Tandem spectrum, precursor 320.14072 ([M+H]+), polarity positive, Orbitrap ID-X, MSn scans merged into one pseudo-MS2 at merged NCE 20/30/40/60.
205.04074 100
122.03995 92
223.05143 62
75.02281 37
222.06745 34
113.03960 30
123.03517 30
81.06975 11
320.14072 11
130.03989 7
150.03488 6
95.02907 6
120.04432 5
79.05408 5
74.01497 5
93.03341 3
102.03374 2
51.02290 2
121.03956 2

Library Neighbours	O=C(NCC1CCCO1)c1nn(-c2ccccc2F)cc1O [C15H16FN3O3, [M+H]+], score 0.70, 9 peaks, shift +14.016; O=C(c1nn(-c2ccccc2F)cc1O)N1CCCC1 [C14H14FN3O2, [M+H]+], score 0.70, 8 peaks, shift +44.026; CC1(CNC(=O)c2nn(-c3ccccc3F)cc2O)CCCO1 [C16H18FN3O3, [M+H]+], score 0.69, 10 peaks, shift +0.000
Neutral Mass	319.1332
Candidate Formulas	C16H18FN3O3 (+0.7 ppm), C17H22NO3P (-0.9 ppm), C18H22ClNO2 (-1.5 ppm), C8H22FN5O5S (+2.7 ppm), C13H19F2N3O4 (-2.9 ppm); 22 CHNOPSFCl formulas within 5 ppm
Formula	C16H18FN3O3
Smiles	O=C(NC1CCC(O)CC1)c1nn(-c2ccccc2F)cc1O
Name	1-(2-fluorophenyl)-4-hydroxy-N-[(1r,4r)-4-hydroxycyclohexyl]-1H-pyrazole-3-carboxamide
